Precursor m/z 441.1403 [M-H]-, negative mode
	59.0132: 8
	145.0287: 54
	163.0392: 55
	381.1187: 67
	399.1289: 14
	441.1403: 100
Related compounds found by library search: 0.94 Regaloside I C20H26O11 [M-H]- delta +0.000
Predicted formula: C20H26O11
Neutral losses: C2H4O2 (acetic acid) to 381.1187
Key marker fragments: 163.0392 = coumarate, 59.0132 = acetate or sugar cross-ring ion
Likely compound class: Glycerolipids
Biosynthetic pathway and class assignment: Shikimates and Phenylpropanoids / Phenylpropanoids (C6-C3)
Compound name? Regaloside B
Proposed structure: CC(=O)OCC(COC(=O)C=Cc1ccc(O)cc1)OC1OC(CO)C(O)C(O)C1O
Typical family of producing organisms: Liliaceae
Which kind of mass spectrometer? Orbitrap ID-X
Collision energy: 20% (normalized)
